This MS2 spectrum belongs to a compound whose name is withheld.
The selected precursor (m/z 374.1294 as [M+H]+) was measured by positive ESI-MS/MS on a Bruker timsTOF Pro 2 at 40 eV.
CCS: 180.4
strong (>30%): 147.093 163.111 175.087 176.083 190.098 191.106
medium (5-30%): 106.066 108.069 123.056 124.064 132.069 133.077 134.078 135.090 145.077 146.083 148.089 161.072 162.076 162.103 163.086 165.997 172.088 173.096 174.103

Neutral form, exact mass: 373.1209. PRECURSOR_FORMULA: C17H20N5O3S+. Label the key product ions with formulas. 190.098 C10H12N3O+, 176.083 C9H10N3O+, 175.087 C10H11N2O+, 163.086 C9H11N2O+, 162.103 C9H12N3+, 147.093 C9H11N2+, 135.090 C8H11N2+, 133.077 C8H9N2+. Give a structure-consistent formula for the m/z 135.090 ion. C8H11N2+. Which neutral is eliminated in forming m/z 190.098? C7H8N2O2S. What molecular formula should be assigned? C17H19N5O3S. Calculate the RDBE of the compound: 11. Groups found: amide, nitrile, sulfonamide, benzene ring, piperidine, pyrazole. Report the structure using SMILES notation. Cn1cc(C(N)=O)c(C2CCCN(S(=O)(=O)c3ccccc3C#N)C2)n1.
